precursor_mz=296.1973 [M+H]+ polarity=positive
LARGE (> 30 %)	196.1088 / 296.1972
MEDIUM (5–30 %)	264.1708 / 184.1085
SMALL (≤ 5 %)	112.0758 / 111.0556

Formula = C15H25N3O3
Fragments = 264.1708 C14H22N3O2+, 196.1088 C9H14N3O2+, 184.1085 C8H14N3O2+
Groups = methoxy; tertiary amine; morpholine
Smiles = COC1(CCN2CC(C)OC(c3nnc(C)o3)C2)CCC1
Instrument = Bruker timsTOF Pro 2
Collision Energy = 20 eV
Ccs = 174.2
